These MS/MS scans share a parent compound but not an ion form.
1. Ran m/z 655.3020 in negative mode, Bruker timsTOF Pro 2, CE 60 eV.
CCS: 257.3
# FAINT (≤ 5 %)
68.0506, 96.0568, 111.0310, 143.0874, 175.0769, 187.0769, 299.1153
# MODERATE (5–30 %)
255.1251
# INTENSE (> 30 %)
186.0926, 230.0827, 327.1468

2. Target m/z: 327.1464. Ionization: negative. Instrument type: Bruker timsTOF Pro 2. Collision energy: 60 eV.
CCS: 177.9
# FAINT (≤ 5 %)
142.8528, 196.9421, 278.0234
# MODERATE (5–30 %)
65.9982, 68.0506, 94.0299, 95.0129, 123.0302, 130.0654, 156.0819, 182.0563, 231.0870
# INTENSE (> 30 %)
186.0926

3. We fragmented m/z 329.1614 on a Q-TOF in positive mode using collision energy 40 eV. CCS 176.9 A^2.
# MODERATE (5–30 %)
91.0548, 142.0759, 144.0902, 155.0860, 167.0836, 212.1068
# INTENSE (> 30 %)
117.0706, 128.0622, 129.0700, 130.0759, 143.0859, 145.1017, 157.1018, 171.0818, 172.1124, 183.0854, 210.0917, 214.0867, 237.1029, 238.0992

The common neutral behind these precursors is 328.1546 from 655.3020 as [2M-H]-, 328.1537 from 327.1464 as [M-H]-, 328.1541 from 329.1614 as [M+H]+.
What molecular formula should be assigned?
C17H20N4O3
Major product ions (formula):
from the [2M-H]- precursor, 327.1468 C17H19N4O3-; 299.1153 C15H15N4O3-; 255.1251 C14H15N4O-; 230.0827 C13H12NO3-; 186.0926 C12H12NO-
SMILES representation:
CCn1nncc1C(=O)NCC1CCCc2ccc(C(=O)O)cc21
